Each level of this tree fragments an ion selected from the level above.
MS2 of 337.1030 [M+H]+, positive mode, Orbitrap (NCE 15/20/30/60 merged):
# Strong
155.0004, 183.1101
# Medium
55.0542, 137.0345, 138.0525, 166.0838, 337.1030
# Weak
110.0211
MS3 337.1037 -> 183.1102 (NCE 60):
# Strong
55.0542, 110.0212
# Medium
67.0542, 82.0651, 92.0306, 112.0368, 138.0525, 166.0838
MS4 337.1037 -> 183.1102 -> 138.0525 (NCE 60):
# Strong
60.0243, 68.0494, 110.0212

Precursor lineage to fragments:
C13H17ClF3N4O+ -(C6H3ClN2O)-> C7H14F3N2+ -(C2H7N)-> C5H7F3N+
FORMULA: C13H16ClF3N4O
SMILES: O=C(NCC1CCN(CC(F)(F)F)C1)Nc1cncc(Cl)c1
